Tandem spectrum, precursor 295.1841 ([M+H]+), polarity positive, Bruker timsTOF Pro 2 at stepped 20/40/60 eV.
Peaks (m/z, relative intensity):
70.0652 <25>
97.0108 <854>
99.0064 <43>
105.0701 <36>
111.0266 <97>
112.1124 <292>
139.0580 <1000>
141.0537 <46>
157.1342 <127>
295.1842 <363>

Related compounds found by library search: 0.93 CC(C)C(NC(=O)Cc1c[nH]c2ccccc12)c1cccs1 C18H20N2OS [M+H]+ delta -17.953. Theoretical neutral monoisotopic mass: 294.1766. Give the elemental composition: C16H26N2OS. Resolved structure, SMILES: CC1CCN(CC(=O)NC(c2cccs2)C(C)C)CC1.
